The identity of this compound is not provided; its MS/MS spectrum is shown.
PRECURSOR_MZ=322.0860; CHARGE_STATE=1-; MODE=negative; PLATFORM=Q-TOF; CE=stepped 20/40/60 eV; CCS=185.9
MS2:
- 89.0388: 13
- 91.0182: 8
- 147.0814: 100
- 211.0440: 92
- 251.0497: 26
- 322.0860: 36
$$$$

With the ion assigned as [M-H]-, the free molecule has mass 322.0860 + 1.0073 = 323.0933.
Mass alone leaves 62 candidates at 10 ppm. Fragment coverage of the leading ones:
C17H13F4NO -0.2 ppm, 100%
C15H10FN7O +0.6 ppm, 100%
C14H17N3O4S -2.2 ppm, 100%
C22H13NO2 -4.2 ppm, 100%
C10H10F5N7 +4.6 ppm, 100%
No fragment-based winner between C14H17N3O4S and C22H13NO2; C14H17N3O4S is assigned (-2.2 ppm, RDBE 8).
Here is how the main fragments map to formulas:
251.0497 C11H11N2O3S-, loss of C3H5NO
211.0440 C10H11O3S-, loss of C4H5N3O
147.0814 C10H11O-, loss of C4H5N3O3S
91.0182 C6H3O-, loss of C8H13N3O3S
89.0388 C7H5-, loss of C7H11N3O4S
Correct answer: CCc1nc(NS(=O)(=O)c2cccc3c2OC(C)(C)C3)no1 with formula C14H17N3O4S
